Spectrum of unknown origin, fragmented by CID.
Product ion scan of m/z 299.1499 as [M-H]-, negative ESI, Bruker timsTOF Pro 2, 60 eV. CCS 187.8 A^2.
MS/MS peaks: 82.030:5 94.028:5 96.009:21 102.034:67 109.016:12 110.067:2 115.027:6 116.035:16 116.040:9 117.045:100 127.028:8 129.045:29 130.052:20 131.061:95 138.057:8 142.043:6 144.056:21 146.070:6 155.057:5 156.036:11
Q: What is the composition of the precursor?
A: C16H19N4O2-
Q: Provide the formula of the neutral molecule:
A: C16H20N4O2
Q: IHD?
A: 9
Q: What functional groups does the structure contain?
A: amide, lactam, benzene ring, imidazole
Q: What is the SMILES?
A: CCN1CC(C(=O)NCc2nc3ccccc3n2C)CC1=O
